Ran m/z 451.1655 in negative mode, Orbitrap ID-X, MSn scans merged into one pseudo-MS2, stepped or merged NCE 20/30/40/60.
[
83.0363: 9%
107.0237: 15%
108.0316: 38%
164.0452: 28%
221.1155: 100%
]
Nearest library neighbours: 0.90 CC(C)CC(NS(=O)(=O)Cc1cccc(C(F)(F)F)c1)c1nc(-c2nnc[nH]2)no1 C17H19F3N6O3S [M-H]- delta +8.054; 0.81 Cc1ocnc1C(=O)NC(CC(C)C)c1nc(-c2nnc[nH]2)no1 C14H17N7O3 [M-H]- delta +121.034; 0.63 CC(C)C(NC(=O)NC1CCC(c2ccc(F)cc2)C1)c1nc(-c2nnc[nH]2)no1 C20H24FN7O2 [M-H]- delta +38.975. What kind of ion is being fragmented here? [M+Cl]-. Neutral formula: C23H24N6O2. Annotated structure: c1ccccc1-c1ccc(CC(=O)NC(CC(C)C)c2nc(-c3ncn[nH]3)no2)cc1.
